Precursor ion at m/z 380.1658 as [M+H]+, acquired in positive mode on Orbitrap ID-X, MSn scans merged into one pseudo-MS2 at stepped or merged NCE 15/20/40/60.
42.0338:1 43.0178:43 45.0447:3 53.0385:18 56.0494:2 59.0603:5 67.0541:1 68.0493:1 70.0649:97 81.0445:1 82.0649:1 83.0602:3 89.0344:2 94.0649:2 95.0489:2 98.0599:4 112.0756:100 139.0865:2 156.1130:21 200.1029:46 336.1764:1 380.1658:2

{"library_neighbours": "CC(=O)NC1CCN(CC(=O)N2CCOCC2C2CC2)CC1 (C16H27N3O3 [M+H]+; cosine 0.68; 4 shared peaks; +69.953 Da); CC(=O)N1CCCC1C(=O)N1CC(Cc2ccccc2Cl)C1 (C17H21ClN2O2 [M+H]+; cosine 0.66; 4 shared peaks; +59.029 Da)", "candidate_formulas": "C16H22FN7OS (-1.4 ppm), C14H25N3O9 (-1.5 ppm), C16H28ClFN3O2P (-1.7 ppm), C12H25ClF3N5O3 (-3.4 ppm); 41 CHNOPSFCl formulas within 5 ppm", "formula": "C14H25N3O9", "groups": "carboxylic acid, alcohol, primary amine", "smiles": "CC1OC(OC2C(O)C(O)C(O)C(O)C2O)C(N)CC1N=C(N)C(=O)O", "name": "Kasuminl", "reported_from": "Streptomyces kasugaensis, Streptomyces celluloflavus"}
